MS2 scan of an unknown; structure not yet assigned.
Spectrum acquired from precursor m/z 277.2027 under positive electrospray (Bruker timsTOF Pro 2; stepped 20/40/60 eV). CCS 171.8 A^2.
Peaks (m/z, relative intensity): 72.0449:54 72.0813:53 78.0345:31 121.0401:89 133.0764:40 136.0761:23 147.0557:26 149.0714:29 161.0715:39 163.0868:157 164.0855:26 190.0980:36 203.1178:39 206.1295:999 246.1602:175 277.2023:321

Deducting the [M+H]+ adduct from the precursor gives 277.2027 - 1.0073 = 276.1954 Da.
Entry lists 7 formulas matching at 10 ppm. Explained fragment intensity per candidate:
C15H24N4O +1.5 ppm, 97%
C12H25FN4O2 -2.6 ppm, 6%
C13H29N2O2P -4.5 ppm, 8%
best_formula=C15H24N4O ppm_error=+1.5 rdbe=6
Assign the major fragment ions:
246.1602 C14H20N3O+, loss of methylamine (CH5N)
206.1295 C11H16N3O+, loss of C4H9N
163.0868 C9H11N2O+, loss of C6H14N2
121.0401 C6H5N2O+, loss of C9H20N2
72.0449 C3H6NO+, loss of C12H19N3
Here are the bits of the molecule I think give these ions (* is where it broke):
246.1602 *C(C)CN(CC(*)C)c1ccc(C(=O)N(C)C)cn1
72.0449 *C(=O)N(C)C
What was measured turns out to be CC1CN(c2ccc(C(=O)N(C)C)cn2)CC(C)N1C, i.e. C15H24N4O.
